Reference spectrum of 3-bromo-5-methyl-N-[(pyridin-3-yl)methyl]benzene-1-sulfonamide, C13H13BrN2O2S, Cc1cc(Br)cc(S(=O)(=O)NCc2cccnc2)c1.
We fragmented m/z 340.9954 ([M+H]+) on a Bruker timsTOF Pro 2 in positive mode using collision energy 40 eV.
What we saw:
79.0417, 0.715 C5H5N+;
92.0499, 0.202 C6H6N+;
93.0573, 0.087 C6H7N+;
107.0608, 1.000 C6H7N2+;
108.0683, 0.487 C6H8N2+;
340.9954, 0.145 C13H14BrN2O2S+
Ion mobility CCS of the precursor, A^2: 174.3
